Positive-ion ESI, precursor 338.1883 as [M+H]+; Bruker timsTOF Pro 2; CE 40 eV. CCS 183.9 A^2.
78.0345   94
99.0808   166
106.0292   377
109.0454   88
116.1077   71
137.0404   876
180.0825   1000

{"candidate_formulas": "C18H28NO3P (+1.0 ppm), C17H24FN3O3 (+2.5 ppm), C15H26F3N3S (+3.2 ppm), C17H27N3O2S (-4.1 ppm), C16H32ClNO2S (-9.5 ppm); 31 CHNOPSFCl formulas within 10 ppm", "formula": "C17H24FN3O3", "name": "3-fluoro-4-methyl-N-[2-({[1-(oxolan-2-yl)ethyl]carbamoyl}amino)ethyl]benzamide", "smiles": "Cc1ccc(C(=O)NCCNC(=O)NC(C)C2CCCO2)cc1F"}
